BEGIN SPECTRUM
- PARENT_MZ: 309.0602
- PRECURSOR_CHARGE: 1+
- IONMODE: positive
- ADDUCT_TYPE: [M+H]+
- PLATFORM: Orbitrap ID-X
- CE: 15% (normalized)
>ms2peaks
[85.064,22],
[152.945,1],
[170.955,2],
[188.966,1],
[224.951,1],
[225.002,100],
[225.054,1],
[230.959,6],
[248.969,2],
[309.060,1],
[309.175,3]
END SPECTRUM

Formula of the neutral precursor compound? C14H17BrN2O. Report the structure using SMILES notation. Cc1cc2c(cnn2C2CCCCO2)c(Br)c1C.
